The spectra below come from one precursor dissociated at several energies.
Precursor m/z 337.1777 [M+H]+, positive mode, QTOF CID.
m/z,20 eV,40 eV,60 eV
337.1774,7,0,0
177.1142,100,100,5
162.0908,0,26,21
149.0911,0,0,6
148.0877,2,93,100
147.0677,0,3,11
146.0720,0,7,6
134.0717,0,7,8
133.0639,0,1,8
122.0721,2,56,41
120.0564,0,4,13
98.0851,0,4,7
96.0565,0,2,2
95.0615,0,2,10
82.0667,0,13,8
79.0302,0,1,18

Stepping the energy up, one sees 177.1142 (C9H13N4+) lose its lead to 148.0877 (C8H10N3+).
{"fragments": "177.1142 C9H13N4+, 148.0877 C8H10N3+, 147.0677 C7H7N4+, 122.0721 C6H8N3+, 120.0564 C6H6N3+, 82.0667 C5H8N+, 79.0302 C4H3N2+", "formula": "C18H20N6O", "smiles": "c1ccc(-c2noc(CCN3CCN(c4cnccn4)CC3)n2)cc1"}
